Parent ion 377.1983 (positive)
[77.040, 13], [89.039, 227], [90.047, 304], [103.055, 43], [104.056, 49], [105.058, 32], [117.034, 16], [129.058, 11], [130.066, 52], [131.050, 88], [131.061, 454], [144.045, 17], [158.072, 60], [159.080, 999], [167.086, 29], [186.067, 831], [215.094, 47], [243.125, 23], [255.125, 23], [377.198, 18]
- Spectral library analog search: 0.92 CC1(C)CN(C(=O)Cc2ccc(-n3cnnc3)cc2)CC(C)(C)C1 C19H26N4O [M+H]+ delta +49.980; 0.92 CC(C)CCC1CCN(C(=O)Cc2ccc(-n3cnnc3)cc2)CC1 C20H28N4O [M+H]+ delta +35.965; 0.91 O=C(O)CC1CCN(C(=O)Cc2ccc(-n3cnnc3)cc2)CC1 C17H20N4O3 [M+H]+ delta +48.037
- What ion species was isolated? [M+H]+
- Formulas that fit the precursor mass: C12H31ClFN6O2P (-2.2 ppm), C22H24N4O2 (+2.9 ppm), C14H31F2N2O5P (-7.6 ppm); 67 CHNOPSFCl formulas within 10 ppm
- What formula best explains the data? C22H24N4O2
- Which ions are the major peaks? 186.067 C10H8N3O+; 159.080 C11H11O+; 90.047 C7H6+
- Best-matching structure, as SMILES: O=C(Cc1ccc(-n2cnnc2)cc1)N1CCOC(CCc2ccccc2)C1
- Instrument: Bruker timsTOF Pro 2
- Energy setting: 60 eV
- CCS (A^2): 191.2
